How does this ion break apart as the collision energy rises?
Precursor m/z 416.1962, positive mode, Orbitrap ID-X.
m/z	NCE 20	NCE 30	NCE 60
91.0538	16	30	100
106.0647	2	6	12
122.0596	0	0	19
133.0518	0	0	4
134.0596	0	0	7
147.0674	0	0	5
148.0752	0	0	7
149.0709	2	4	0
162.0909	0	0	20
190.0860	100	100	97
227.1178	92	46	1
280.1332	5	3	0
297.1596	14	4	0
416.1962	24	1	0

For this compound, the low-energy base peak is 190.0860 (C11H12NO2+) and the high-energy base peak is 91.0538 (C7H7+).
{"adduct": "[M+H]+", "formula": "C25H25N3O3", "smiles": "COc1ccc(N2CC(NC(=O)N(Cc3ccccc3)c3ccccc3)CC2=O)cc1"}
